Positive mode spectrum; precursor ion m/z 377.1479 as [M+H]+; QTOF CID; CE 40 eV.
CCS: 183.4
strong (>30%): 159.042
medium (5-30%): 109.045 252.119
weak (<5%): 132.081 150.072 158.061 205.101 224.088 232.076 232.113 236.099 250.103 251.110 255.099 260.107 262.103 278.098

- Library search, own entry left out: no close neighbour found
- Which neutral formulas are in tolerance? C20H19F3N2O2 (+2.0 ppm), C12H23F3N4O4S (+3.8 ppm), C11H25FN4O7S (-5.8 ppm), C13H24F4N4S2 (+7.4 ppm), C21H25ClO4 (-9.3 ppm); 114 CHNOPSFCl formulas within 10 ppm
- Give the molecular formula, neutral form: C20H19F3N2O2
- Which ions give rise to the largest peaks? 159.042 C8H6F3+; 158.061 C10H8NO+; 132.081 C9H10N+; 109.045 C7H6F+
- Top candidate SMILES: CN(Cc1ccccc1C(F)(F)F)C(=O)C(=O)Nc1ccc2c(c1)CCC2
